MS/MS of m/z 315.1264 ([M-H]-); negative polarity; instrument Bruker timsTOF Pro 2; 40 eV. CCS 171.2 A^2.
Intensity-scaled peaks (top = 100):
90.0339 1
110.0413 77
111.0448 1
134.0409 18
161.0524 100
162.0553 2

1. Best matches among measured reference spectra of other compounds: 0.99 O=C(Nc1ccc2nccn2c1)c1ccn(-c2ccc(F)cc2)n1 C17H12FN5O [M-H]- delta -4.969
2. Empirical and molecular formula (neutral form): C16H17FN4O2
3. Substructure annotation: amide; lactam; benzene ring; imidazole; aryl fluoride
4. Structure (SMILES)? CC1NC(=O)CCC1NC(=O)c1cc(F)ccc1-n1ccnc1
